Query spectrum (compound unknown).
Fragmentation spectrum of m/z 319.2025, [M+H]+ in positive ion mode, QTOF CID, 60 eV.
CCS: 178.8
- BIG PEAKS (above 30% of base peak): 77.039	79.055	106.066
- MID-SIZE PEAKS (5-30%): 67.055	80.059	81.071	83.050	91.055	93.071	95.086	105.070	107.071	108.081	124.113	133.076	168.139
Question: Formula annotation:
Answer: C18H26N2O3
Question: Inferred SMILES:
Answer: CCc1cccc(C(=O)N2CC3(CCOCC3)CCC2CO)n1
